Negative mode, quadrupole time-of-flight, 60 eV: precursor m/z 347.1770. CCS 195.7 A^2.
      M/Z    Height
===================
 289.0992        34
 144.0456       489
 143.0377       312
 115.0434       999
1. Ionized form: [M-H]-
2. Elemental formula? C22H24N2O2
3. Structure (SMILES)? CCc1ccc(C(NC(=O)c2cc3ccccc3[nH]c2=O)C(C)C)cc1
